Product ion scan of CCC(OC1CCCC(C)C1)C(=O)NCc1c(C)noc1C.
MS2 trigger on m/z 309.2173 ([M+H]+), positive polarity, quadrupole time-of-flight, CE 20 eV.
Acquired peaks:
ProductMz,Abund,Annotation
97.1019,7,C7H13+
98.0605,51,C5H8NO+
104.0712,3,C4H10NO2+
110.0608,14,C6H8NO+
116.0714,4,C5H10NO2+
213.1243,45,C10H17N2O3+
309.2179,100,C17H29N2O3+
